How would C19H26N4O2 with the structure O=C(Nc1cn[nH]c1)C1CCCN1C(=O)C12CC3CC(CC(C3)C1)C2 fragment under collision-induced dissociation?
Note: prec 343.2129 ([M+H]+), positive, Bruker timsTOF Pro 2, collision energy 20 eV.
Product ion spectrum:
135.117 512 C10H15+
163.112 84 C11H15O+
232.170 480 C15H22NO+
260.165 999 C16H22NO2+
315.219 33 C18H27N4O+
343.213 102 C19H27N4O2+
Ion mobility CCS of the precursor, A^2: 195.9
